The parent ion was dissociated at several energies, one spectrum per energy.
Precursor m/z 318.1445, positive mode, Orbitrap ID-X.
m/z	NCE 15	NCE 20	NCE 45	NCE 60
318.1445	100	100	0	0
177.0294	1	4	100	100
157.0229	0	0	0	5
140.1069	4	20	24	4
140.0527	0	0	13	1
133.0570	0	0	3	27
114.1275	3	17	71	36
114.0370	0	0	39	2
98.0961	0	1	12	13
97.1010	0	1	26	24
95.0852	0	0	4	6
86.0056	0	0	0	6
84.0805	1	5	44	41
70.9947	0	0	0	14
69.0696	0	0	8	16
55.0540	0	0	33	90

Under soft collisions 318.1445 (C14H22F2N3OS+) leads; under hard collisions 177.0294 (C6H7F2N2S+) leads.
adduct: [M+H]+
formula: C14H21F2N3OS
smiles: CC1CCCN(C(=O)Cc2csc(NCC(F)F)n2)C1C
